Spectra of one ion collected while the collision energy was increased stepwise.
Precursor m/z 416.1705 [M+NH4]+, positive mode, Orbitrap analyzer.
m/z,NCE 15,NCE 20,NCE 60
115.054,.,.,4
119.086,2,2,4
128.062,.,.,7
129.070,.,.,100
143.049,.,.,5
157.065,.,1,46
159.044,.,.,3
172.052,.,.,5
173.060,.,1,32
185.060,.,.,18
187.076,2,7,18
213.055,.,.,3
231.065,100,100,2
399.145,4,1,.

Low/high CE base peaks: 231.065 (C13H11O4+) / 129.070 (C10H9+).
Q: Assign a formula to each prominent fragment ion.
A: 231.065 C13H11O4+, 187.076 C12H11O2+, 185.060 C12H9O2+, 173.060 C11H9O2+, 157.065 C11H9O+, 129.070 C10H9+
Q: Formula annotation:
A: C22H22O7
Q: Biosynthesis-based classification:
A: Shikimates and Phenylpropanoids; Lignans
Q: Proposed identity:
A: Deoxypodophyllotoxin
Q: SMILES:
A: COc1cc(C2c3cc4c(cc3CC3COC(=O)C32)OCO4)cc(OC)c1OC
